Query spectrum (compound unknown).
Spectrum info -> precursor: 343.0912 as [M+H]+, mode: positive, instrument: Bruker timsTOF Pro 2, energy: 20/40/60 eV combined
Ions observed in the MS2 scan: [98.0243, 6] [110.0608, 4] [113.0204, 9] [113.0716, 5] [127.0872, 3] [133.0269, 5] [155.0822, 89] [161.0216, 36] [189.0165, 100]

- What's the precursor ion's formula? C15H14F3N2O4+
- The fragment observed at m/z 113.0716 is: C5H9N2O+
- Molecular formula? C15H13F3N2O4
- Functional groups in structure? amide; imide; phenol; benzene ring; trifluoromethyl
- Canonical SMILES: O=C1CC(N(C(=O)c2ccc(C(F)(F)F)cc2O)C2CC2)C(=O)N1
- Name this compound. N-cyclopropyl-N-(2,5-dioxopyrrolidin-3-yl)-2-hydroxy-4-(trifluoromethyl)benzamide
